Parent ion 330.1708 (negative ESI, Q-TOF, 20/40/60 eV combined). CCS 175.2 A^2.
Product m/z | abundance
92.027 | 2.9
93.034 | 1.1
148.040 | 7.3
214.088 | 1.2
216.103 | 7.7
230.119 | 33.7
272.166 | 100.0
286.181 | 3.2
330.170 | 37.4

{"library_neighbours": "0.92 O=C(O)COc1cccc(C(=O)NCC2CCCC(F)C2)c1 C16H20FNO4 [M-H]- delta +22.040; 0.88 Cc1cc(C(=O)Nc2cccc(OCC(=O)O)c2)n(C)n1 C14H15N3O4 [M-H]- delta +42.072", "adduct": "[M-H]-", "candidate_formulas": "C19H25NO4 (-0.9 ppm), C17H24F3NO2 (+6.5 ppm), C15H21N7O2 (+7.3 ppm); 28 CHNOPSFCl formulas within 10 ppm", "formula": "C19H25NO4", "smiles": "C=CCC1N(C(=O)c2cccc(OCC(=O)O)c2)CCCC1(C)C"}
